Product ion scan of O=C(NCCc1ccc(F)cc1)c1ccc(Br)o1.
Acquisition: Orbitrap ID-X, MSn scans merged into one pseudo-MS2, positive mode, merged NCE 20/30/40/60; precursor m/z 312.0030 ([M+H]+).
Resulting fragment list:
51.0229	16% "C4H3+"
53.0022	2% "C3HO+"
53.0385	4% "C4H5+"
66.0099	14% "C4H2O+"
75.0228	11% "C6H3+"
77.0384	40% "C6H5+"
95.0489	30%
102.0462	4% "C8H6+"
103.0540	100% "C8H7+"
113.0396	2%
116.9333	25% "C3H2Br+"
123.0605	86% "C8H8F+"
172.9234	54% "C5H2BrO2+"
312.0056	37%
